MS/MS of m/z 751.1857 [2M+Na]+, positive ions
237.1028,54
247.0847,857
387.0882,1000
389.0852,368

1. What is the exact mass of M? 364.0979
2. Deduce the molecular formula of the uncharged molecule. C21H17ClN2O2
3. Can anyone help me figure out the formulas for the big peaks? 237.1028 C15H13N2O+
4. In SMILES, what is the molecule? Clc1ccc2c(c1)CC(C(=O)N(Cc1ccccc1)c1ccccn1)O2
5. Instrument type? Bruker timsTOF Pro 2
6. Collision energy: 20/40/60 eV combined
7. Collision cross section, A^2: 268.0
